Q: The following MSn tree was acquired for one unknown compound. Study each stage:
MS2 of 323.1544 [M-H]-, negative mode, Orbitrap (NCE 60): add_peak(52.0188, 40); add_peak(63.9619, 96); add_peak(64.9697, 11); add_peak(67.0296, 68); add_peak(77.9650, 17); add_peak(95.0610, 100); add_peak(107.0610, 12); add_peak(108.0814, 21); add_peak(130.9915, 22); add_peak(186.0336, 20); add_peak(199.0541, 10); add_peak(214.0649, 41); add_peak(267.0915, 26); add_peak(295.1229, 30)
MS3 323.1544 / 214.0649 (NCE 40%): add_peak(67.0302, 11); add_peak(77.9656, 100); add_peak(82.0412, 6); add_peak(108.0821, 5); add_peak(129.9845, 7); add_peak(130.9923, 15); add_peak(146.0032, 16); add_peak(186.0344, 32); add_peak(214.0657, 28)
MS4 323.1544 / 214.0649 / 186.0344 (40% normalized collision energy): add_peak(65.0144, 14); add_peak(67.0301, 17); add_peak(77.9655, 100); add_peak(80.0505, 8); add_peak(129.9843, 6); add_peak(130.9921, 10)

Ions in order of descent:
C15H23N4O2S-, minus C7H11N gives C8H12N3O2S-, minus C2H4 gives C6H8N3O2S-
{"formula": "C15H24N4O2S", "smiles": "n1ccc(S(=O)(=O)NC2CCNC23CCC3)n1CC1CCC1"}
